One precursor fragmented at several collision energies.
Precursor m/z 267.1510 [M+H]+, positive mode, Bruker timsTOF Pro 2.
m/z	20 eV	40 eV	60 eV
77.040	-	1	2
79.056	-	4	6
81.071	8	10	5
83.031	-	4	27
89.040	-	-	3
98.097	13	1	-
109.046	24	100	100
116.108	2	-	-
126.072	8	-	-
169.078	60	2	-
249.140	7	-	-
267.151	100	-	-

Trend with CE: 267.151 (C14H20FN2O2+) dominant early, 109.046 (C7H6F+) dominant late.
What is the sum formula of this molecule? C14H19FN2O2
Molecular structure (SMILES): C1CC(NC(=O)NCc2cccc(F)c2)CCC1O
Which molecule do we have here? 1-[(3-fluorophenyl)methyl]-3-(4-hydroxycyclohexyl)urea
